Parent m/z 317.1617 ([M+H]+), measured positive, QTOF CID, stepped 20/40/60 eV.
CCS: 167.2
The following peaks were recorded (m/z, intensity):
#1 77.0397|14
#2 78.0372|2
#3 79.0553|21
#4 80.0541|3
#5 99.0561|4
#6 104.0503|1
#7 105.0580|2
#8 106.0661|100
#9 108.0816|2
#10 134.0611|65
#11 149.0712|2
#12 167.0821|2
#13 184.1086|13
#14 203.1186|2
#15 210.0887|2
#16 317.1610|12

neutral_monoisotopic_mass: 316.1535. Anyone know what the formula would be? C16H20N4O3. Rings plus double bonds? 9. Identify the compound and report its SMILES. Cn1cc(OC2COCC2NC(=O)c2[nH]ccc2C2CC2)cn1.
